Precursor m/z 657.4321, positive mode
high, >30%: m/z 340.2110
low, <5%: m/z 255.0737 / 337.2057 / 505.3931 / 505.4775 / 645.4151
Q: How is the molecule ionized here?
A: [2M+Na]+
Q: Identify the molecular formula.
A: C17H27N5O
Q: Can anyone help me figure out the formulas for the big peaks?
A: 340.2110 C17H27N5NaO+
Q: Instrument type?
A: Bruker timsTOF Pro 2
Q: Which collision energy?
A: 40 eV
Q: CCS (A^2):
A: 245.7
